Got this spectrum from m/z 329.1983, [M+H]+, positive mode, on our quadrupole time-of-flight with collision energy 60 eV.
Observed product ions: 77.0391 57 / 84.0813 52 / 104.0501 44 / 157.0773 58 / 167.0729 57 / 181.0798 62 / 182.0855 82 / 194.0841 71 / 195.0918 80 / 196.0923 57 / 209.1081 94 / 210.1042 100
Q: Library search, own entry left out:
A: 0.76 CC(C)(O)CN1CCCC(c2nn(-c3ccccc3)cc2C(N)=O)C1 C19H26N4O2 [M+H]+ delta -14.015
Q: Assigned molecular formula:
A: C18H24N4O2
Q: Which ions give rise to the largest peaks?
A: 210.1042 C13H12N3+; 209.1081 C14H13N2+; 195.0918 C13H11N2+; 194.0841 C13H10N2+; 182.0855 C12H10N2+
Q: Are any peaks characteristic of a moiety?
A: 84.0813 = tetrahydropyridinium (piperidine type), 77.0391 = phenyl
Q: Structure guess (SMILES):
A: NC(=O)c1cn(-c2ccccc2)nc1C1CCCN(CCCO)C1
Q: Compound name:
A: 3-[1-(3-hydroxypropyl)piperidin-3-yl]-1-phenyl-1H-pyrazole-4-carboxamide
